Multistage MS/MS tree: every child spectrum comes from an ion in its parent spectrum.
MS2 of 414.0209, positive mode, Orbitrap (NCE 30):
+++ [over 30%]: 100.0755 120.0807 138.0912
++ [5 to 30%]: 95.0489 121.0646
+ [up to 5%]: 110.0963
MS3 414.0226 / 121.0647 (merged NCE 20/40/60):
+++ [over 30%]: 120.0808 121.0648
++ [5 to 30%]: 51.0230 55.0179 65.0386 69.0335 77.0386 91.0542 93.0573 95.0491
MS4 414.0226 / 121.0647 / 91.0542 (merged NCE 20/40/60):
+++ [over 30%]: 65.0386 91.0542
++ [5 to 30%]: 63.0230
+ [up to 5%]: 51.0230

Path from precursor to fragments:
C16H18BrClN3O3+, minus C8H9BrClN3O2 gives C8H9O+, minus CH2O gives C7H7+
{"adduct": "[M+H]+", "formula": "C16H17BrClN3O3", "class": "Diazanaphthalenes / Benzodiazines", "np_class": "Alkaloids; Anthranilic acid alkaloids", "smiles": "O=C(CC1NCCCC1O)Cn1cnc2cc(Br)c(Cl)cc2c1=O", "name": "Halofuginone"}
